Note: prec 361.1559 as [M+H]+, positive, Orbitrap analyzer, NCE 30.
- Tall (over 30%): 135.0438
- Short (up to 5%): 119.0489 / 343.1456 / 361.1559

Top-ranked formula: C22H20N2O3. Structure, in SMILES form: c1(C(=O)Nc2cccc(NC(=O)c3ccccc3OC)c2)cccc(C)c1.
